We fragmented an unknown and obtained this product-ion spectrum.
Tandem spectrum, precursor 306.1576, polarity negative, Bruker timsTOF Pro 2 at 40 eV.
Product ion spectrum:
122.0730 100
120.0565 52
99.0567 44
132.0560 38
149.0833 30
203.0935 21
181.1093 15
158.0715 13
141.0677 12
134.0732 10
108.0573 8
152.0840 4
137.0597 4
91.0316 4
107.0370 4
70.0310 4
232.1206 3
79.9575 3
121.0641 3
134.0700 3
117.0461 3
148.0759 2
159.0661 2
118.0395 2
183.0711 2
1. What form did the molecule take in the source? [M-H]-
2. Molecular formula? C14H21N5O3
3. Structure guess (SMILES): COC1CC(c2nc(C)n[nH]2)N(C(=O)C2CN(C(C)=O)C2)C1
